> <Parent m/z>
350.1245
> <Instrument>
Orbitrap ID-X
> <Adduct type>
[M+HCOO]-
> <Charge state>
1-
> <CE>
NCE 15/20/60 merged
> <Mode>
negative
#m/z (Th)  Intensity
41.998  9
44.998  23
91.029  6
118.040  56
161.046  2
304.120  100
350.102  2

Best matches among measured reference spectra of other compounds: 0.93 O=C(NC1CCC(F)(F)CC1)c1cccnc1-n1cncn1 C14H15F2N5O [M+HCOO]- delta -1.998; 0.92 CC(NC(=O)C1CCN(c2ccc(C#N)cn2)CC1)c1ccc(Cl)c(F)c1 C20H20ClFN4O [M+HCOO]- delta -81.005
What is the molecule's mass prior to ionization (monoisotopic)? 305.1277
Identify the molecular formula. C17H15N5O
Substructures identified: amide; benzene ring; indole; imidazole
What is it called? N-[2-(1H-indol-3-yl)ethyl]imidazo[1,2-b]pyridazine-6-carboxamide
Identify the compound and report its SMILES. O=C(NCCc1c[nH]c2ccccc12)c1ccc2nccn2n1
